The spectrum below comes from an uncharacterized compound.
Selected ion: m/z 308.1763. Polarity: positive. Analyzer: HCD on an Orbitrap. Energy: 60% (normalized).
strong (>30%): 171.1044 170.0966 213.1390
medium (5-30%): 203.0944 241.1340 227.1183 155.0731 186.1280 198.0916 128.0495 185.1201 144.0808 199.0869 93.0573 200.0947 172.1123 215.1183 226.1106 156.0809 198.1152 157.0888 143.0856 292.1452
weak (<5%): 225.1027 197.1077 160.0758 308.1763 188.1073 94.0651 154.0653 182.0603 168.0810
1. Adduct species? [M+H]+
2. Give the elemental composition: C19H21N3O
3. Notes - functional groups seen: amide; benzene ring; pyridine
4. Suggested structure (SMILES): CC(C)c1cc(C(=O)NCCn2cccc2)c2ccccc2n1
